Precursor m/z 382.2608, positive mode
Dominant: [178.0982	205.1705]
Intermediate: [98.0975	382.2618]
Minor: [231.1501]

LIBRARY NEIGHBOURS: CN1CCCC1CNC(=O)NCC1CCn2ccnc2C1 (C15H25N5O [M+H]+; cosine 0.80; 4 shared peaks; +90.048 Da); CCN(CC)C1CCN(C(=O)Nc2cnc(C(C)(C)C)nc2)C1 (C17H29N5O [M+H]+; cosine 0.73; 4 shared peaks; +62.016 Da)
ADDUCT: [M+H]+
NEUTRAL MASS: 381.2529
FORMULA: C22H31N5O
PRECURSOR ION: C22H32N5O+
SMILES: c1ccccc1CN(C(=O)Nc1cc(C2CCC2)nn1C)C1CCN(C)CC1
INSTRUMENT: Bruker timsTOF Pro 2
COLLISION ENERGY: 20 eV
CCS: 203.4
